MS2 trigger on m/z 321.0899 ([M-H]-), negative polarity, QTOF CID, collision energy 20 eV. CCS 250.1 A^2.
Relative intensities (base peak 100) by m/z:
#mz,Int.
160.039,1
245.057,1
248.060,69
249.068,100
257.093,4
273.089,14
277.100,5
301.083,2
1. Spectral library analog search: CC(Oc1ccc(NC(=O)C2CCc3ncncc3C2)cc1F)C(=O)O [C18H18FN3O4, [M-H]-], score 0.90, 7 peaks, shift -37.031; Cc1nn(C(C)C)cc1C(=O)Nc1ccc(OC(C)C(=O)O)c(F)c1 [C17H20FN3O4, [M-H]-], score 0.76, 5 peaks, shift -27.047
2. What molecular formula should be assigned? C15H15FN2O5
3. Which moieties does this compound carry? carboxylic acid, amide, benzene ring, aryl fluoride
4. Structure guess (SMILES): Cc1nc(C)c(C(=O)Nc2ccc(OC(C)C(=O)O)c(F)c2)o1
